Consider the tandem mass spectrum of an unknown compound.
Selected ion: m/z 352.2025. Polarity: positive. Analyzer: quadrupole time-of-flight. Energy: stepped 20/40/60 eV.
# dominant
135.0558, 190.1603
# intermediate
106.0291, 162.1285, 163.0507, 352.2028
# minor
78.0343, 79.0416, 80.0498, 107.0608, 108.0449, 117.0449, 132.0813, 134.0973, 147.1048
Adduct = [M+H]+
Formula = C21H25N3O2
Smiles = CC(C)(C)c1ccc2c(c1)CCCN2C(=O)CNC(=O)c1cccnc1
